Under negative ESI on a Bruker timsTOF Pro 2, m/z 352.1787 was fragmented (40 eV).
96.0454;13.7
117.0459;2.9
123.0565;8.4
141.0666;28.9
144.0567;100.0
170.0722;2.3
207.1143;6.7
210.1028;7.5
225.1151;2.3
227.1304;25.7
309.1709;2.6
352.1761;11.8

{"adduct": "[M-H]-", "neutral_mass": "353.1852", "formula": "C19H23N5O2", "precursor_ion": "C19H22N5O2-", "smiles": "O=C1CCCC(C(=O)N2CCCC2CNc2cnc3ccccc3n2)N1"}
